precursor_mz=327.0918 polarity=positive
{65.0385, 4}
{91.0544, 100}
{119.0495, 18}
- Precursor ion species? [M+H]+
- Calculate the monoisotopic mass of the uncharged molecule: 326.0837
- Formulas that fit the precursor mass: C10H13F3N4O5 (+2.2 ppm), C16H14N4O2S (+2.4 ppm), C12H14N4O7 (-5.3 ppm), C13H12F2N4O4 (+5.7 ppm), C18H12F2N2O2 (-6.6 ppm); 84 CHNOPSFCl formulas within 10 ppm
- MolecularFormula: C16H14N4O2S
- Can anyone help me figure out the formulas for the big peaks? 119.0495 C8H7O+, 91.0544 C7H7+
- To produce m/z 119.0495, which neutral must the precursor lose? C8H8N4OS
- Which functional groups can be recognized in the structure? amide; benzene ring; thiazole
- Structure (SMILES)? Cc1ccccc1C(=O)Nc1nc(-c2c[nH]c(C(N)=O)c2)cs1
- Instrument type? Bruker timsTOF Pro 2
- CE: 60 eV
- CCS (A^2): 182.1
